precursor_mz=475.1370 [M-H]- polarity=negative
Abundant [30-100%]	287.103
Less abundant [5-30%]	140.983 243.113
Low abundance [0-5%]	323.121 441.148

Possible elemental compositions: C23H28N2O5S2 (+0.7 ppm), C14H28ClF2N8O2PS (-1.5 ppm), C12H28ClF3N6O6S (+2.3 ppm), C22H23F2N4O4P (+3.7 ppm), C17H25ClN6O8 (+4.3 ppm); 182 CHNOPSFCl formulas within 5 ppm
Molecular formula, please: C23H28N2O5S2
Precursor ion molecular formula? C23H27N2O5S2-
So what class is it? Carboxylic acids and derivatives / Amino acids, peptides, and analogues
SMILES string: CCOC(=O)C(CCc1ccccc1)NC1CSC(c2cccs2)CN(CC(=O)O)C1=O
State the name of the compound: Temocapril
Instrument: Orbitrap ID-X
Energy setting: 15% (normalized)
